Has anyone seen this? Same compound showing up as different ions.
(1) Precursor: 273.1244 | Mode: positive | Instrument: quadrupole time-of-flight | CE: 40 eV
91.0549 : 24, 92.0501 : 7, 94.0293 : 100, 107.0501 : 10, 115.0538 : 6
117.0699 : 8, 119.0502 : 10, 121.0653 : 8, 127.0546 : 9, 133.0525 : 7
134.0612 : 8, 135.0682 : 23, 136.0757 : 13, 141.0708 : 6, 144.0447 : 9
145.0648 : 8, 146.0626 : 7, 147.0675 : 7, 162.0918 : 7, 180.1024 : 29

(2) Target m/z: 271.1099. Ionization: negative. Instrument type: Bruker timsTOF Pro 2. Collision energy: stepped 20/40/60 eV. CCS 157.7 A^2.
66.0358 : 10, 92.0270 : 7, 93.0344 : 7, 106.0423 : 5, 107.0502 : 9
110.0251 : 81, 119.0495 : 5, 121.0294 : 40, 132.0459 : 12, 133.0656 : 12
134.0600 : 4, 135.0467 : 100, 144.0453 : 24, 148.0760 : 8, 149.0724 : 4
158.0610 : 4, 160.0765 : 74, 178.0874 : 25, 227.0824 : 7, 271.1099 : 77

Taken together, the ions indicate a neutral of 272.1171 from 273.1244 as [M+H]+; 272.1172 from 271.1099 as [M-H]-.
{"formula": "C15H16N2O3", "fragments": "from the [M-H]- precursor, 178.0874 C10H12NO2-; 160.0765 C10H10NO-; 135.0467 C8H7O2-; 121.0294 C7H5O2-; 110.0251 C5H4NO2-", "smiles": "O=C(c1ccc[nH]1)N1CCOC(c2cccc(O)c2)C1", "name": "3-[4-(1H-pyrrole-2-carbonyl)morpholin-2-yl]phenol"}
